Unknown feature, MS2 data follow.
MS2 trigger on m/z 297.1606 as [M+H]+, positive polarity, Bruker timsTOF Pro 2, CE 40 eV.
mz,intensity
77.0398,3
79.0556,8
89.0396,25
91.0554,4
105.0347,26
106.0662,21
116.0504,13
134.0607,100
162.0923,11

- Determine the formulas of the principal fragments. 134.0607 C8H8NO+, 105.0347 C7H5O+, 89.0396 C7H5+
- The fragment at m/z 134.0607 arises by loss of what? C10H13NO
- Write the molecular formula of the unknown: C18H20N2O2
- Molecular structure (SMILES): Cc1ccc2c(c1)OC(C)CN2C(=O)c1ccc(CN)cc1
